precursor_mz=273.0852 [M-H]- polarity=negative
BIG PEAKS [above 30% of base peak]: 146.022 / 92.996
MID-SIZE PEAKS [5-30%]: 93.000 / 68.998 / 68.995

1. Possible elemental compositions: C12H13F3N2O2 (-1.6 ppm), C9H14N4O6 (+4.2 ppm), C12H16F2N2OS (-9.7 ppm); 31 CHNOPSFCl formulas within 10 ppm
2. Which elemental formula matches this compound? C12H13F3N2O2
3. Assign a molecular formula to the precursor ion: C12H12F3N2O2-
4. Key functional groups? amide; alcohol; pyridine; trifluoromethyl
5. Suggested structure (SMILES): O=C(NCC(O)C1CC1)c1cccnc1C(F)(F)F
6. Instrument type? Bruker timsTOF Pro 2
7. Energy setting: 60 eV
8. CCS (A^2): 156.2
